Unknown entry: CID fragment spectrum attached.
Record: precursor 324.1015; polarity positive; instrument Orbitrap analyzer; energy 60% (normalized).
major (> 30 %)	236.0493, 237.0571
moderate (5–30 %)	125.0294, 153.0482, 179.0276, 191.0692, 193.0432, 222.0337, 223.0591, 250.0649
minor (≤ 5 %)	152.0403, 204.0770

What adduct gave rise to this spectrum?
[M+H]+
Empirical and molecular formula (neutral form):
C14H17N3O4S
Inferred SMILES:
C(Sc1c(C)cnc2c1c(=O)n(C)c(=O)n2C)C(=O)OCC
